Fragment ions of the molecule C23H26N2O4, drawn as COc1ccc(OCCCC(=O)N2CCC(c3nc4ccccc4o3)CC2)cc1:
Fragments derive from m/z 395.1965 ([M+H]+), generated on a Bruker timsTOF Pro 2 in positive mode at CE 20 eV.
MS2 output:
{395.1970, 49} C23H27N2O4+; {271.1444, 100} C16H19N2O2+; {203.1182, 14} C12H15N2O+; {193.0863, 7} C11H13O3+
